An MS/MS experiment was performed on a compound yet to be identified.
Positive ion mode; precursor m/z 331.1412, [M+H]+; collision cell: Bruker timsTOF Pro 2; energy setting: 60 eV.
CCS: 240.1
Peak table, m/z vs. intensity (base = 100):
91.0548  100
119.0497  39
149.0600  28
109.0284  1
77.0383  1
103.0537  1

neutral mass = 330.1328
formula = C16H18N4O4
rdbe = 10
smiles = CC(NC(=O)NCc1nc(C2CC2)no1)c1ccc2c(c1)OCO2
